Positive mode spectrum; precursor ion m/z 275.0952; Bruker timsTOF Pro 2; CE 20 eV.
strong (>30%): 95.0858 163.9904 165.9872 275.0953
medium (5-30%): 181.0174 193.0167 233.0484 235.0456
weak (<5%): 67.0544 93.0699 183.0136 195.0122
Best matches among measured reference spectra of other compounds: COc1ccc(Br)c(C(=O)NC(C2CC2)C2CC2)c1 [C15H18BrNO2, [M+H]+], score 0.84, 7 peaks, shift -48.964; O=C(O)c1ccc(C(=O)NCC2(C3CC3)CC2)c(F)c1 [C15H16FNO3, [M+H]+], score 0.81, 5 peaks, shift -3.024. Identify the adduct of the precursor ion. [M+H]+. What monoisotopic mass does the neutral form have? 274.0873. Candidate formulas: C15H15ClN2O (+2.3 ppm), C14H20Cl2O (-4.4 ppm), C9H17ClF2N2O3 (-6.0 ppm); 34 CHNOPSFCl formulas within 10 ppm. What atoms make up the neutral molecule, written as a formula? C15H15ClN2O. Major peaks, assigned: 233.0484 C12H10ClN2O+; 163.9904 C8H3ClNO+; 95.0858 C7H11+. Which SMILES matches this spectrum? N#Cc1ccc(Cl)c(C(=O)N2CCCC2C2CC2)c1.
